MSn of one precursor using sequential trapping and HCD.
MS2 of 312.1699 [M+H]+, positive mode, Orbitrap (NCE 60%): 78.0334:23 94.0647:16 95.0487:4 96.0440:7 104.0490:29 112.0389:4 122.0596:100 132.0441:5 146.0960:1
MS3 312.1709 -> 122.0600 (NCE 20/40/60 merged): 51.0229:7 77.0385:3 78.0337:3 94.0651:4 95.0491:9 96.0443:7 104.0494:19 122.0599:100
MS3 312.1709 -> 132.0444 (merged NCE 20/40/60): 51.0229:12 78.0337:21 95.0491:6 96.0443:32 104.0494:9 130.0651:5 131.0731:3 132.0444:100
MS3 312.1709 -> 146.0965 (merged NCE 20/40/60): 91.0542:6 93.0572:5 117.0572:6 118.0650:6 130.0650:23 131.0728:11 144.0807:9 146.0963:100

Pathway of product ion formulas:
C18H22N3O2+ -(C11H14N2O)-> C7H8NO+
C18H22N3O2+ -(C10H16N2O)-> C8H6NO+
C18H22N3O2+ -(C8H10N2O2)-> C10H12N+
Which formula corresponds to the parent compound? C18H21N3O2
Annotated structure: CCOc1cccnc1C(=O)N1CCC(Cc2ccncc2)C1
